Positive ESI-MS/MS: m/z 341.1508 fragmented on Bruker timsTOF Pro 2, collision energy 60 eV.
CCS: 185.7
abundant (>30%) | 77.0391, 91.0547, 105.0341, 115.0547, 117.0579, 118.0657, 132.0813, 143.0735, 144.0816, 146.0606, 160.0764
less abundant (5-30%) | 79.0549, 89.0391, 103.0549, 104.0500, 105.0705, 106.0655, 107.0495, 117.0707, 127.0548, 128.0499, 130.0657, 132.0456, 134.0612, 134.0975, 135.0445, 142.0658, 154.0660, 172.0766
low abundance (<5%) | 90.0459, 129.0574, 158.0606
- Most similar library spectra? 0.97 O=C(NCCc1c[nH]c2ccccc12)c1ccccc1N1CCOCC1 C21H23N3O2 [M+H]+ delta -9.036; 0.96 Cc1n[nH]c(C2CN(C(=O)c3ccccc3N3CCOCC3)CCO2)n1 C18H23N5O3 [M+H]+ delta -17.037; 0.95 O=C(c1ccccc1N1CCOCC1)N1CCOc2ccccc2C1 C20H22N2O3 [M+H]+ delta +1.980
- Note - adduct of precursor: [M+H]+
- Provide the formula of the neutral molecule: C19H20N2O4
- What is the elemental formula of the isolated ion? C19H21N2O4+
- Which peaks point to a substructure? 105.0341 = benzoyl; 91.0547 = benzyl/tropylium; 77.0391 = phenyl
- functional_groups: carboxylic acid, amide, aniline nitrogen, benzene ring, morpholine
- Give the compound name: 4-({[2-(morpholin-4-yl)phenyl]formamido}methyl)benzoic acid
- Annotated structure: O=C(O)c1ccc(CNC(=O)c2ccccc2N2CCOCC2)cc1
